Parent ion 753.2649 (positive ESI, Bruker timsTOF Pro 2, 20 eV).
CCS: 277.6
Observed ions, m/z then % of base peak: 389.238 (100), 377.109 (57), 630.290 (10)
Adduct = [2M+Na]+
Formula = C20H19N3O4
Precursor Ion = C40H38N6NaO8+
Rdbe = 13
